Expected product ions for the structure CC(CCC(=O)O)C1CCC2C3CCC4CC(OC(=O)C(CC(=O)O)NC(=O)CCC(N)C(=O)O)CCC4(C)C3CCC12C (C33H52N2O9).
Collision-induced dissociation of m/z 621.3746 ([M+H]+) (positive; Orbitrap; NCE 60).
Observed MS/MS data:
74.023 70 / 81.070 57 / 84.044 76 / 88.039 100 / 93.070 32 / 95.085 52 /
107.085 35 / 116.034 30 / 121.101 37 / 130.050 34 / 134.045 52 / 135.117 41
